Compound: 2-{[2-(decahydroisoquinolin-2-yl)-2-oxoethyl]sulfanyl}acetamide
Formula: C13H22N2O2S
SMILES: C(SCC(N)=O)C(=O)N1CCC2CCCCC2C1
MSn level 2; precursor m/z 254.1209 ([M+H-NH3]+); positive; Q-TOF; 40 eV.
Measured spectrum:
152.144 : 100 (C10H18N+); 138.128 : 63 (C9H16N+); 67.055 : 12 (C5H7+); 81.070 : 9 (C6H9+); 226.125 : 8 (C12H20NOS+); 109.101 : 7 (C8H13+); 153.151 : 3 (C10H19N+); 138.092 : 3 (C8H12NO+); 91.055 : 2 (C7H7+); 95.087 : 2 (C7H11+)
